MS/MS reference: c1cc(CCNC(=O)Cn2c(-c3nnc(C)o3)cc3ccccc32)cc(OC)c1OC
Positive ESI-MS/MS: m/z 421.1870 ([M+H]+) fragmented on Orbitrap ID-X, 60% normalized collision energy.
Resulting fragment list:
m/z 212.082 | abundance 1.000 | id C12H10N3O+
m/z 144.044 | abundance 0.629 | id C9H6NO+
m/z 171.055 | abundance 0.228 | id C10H7N2O+
m/z 116.049 | abundance 0.057 | id C8H6N+
m/z 165.091 | abundance 0.028 | id C10H13O2+
m/z 69.045 | abundance 0.025
m/z 150.067 | abundance 0.024 | id C9H10O2+
m/z 185.071 | abundance 0.022 | id C11H9N2O+
